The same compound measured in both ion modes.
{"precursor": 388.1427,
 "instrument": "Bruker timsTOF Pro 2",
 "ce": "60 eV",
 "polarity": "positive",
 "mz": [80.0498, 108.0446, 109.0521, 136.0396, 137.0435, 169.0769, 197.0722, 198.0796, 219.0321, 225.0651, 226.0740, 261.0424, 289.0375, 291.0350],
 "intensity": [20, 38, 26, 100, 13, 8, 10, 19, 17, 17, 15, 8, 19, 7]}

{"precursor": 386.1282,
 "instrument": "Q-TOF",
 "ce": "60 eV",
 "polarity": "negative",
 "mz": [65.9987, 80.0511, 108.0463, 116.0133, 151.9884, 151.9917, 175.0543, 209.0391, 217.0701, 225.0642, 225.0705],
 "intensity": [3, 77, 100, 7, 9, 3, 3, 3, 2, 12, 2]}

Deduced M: 387.1354 from 388.1427 as [M+H]+, 387.1355 from 386.1282 as [M-H]-.
- Formula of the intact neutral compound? C20H22ClN3O3
- Assign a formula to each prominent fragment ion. from the [M+H]+ precursor, 289.0375 C14H10ClN2O3+, 225.0651 C13H9N2O2+, 136.0396 C7H6NO2+, 108.0446 C6H6NO+, 80.0498 C5H6N+
- Any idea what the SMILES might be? Cn1ccc(C(=O)Nc2ccc(Cl)c(C(=O)NC3CCCCC3)c2)cc1=O
